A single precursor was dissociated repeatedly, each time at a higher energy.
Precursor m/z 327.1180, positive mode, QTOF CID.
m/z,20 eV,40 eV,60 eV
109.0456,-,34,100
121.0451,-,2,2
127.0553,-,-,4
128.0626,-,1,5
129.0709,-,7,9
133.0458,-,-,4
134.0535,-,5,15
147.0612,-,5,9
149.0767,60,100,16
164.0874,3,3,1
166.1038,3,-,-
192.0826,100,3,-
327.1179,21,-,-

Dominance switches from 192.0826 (C11H11FNO+) to 109.0456 (C7H6F+) across the collision energy range.
{"adduct": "[M+H]+", "formula": "C15H19FN2O3S", "smiles": "O=C(NC1CCS(=O)(=O)C1)N1CCC(c2cccc(F)c2)C1", "name": "N-(1,1-dioxo-1lambda6-thiolan-3-yl)-3-(3-fluorophenyl)pyrrolidine-1-carboxamide"}
